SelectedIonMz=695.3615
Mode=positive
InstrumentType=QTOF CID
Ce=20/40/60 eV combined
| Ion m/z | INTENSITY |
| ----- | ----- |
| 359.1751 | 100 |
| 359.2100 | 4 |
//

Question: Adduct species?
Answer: [2M+Na]+
Question: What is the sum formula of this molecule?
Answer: C18H25FN2O3
